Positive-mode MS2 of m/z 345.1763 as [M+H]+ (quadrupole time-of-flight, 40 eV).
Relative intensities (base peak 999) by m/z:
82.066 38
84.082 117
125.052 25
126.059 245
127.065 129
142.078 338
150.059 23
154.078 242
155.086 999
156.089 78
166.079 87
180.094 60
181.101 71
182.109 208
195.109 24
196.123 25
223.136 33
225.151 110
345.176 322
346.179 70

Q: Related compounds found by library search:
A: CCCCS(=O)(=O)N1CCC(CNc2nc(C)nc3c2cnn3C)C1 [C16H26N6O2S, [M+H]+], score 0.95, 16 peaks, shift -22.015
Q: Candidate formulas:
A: C15H25FN4O2S (+2.3 ppm), C14H30ClFN2O2S (-3.0 ppm), C10H23F3N8S (-8.2 ppm); 48 CHNOPSFCl formulas within 10 ppm
Q: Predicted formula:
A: C15H25FN4O2S
Q: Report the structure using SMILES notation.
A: CCCCS(=O)(=O)N1CCC(CNc2ncnc(CC)c2F)C1
